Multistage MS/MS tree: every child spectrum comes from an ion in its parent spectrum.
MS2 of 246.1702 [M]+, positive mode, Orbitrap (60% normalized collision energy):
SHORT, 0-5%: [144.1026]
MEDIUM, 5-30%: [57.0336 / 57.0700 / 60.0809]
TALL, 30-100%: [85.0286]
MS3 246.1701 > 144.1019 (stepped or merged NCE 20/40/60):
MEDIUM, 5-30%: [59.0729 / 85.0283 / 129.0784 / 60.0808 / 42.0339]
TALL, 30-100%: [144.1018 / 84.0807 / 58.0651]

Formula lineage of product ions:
C12H24NO4+ -(C5H10O2)-> C7H14NO2+
formula: C12H24NO4+
class: Lipids and lipid-like molecules > Fatty Acyls > Fatty acid esters
name: Valerylcarnitine
smiles: C[N+](C)(C)CC(CC(=O)O)OC(=O)CCCC
